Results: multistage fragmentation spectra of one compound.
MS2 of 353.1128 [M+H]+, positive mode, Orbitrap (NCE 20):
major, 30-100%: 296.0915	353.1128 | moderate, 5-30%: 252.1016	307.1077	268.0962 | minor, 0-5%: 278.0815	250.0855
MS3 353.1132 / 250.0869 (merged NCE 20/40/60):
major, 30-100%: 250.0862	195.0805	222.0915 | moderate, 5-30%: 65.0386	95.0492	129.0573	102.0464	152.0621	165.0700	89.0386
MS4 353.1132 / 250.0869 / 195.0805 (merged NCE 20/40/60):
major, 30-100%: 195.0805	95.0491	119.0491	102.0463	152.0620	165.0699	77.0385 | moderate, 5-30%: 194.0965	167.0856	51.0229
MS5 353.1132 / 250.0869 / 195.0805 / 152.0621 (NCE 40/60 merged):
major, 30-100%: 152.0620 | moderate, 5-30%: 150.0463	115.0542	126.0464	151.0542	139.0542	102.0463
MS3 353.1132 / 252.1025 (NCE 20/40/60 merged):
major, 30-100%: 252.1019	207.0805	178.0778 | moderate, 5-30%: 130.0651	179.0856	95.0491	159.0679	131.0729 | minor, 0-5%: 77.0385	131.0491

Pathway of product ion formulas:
C19H17N2O5+, minus C3H5NO3 gives C16H12NO2+, minus C2HNO gives C14H11O+, minus C2H3O gives C12H8+
C19H17N2O5+, minus C3H3NO3 gives C16H14NO2+
Formula	C19H16N2O5
Smiles	Cc1nc(C(=O)NCC(=O)O)c(O)c2ccc(Oc3ccccc3)cc12
Name	Roxadustat
